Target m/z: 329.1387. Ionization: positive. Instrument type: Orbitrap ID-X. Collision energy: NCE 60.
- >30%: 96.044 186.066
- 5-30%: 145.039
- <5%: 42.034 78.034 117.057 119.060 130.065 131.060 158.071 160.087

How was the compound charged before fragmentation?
[M+H]+
Provide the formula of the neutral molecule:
C20H16N4O
Top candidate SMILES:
Cc1c(C(=O)Nc2ccc3ccccc3c2)cnn1-c1ccccn1
